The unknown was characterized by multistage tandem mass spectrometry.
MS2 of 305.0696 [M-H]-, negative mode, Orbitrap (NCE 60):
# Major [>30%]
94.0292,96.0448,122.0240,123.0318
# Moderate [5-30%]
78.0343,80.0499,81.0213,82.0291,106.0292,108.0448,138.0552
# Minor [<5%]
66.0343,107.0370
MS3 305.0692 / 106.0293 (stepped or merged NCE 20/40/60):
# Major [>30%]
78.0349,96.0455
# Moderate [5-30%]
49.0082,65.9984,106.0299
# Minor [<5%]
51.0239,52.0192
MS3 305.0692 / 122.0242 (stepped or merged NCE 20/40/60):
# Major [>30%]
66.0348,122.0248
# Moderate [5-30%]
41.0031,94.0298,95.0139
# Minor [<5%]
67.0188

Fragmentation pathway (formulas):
C15H14ClN2O3-, minus C9H10ClNO2 gives C6H4NO-
C15H14ClN2O3-, minus C9H10ClNO gives C6H4NO2-
Molecular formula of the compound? C15H15ClN2O3
Structural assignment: COc1cn(C)c(C(=O)NCc2ccc(Cl)cc2)cc1=O
